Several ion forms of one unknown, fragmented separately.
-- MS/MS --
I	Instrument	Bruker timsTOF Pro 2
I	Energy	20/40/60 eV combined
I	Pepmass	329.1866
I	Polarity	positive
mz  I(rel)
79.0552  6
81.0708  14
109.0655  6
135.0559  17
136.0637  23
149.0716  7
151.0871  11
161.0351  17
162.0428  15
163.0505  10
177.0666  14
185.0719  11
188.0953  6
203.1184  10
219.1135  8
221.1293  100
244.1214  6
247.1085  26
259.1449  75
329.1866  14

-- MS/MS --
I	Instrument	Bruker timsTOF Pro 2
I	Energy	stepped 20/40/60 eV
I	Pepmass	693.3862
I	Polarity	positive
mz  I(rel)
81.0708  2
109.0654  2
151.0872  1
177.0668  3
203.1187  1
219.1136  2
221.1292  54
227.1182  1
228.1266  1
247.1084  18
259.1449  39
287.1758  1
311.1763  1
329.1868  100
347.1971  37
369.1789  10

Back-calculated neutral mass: 346.1899 from 329.1866 as [M+H-H2O]+; 346.1895 from 693.3862 as [2M+H]+.
FORMULA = C19H26N2O4
FRAGMENTS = from the [2M+H]+ precursor, 347.1971 C19H27N2O4+, 329.1868 C19H25N2O3+, 259.1449 C15H19N2O2+, 247.1084 C13H15N2O3+, 221.1292 C12H17N2O2+
SMILES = CN1C(=O)C(C)(C)COc2ccc(NC(=O)CC3(O)CCCC3)cc21
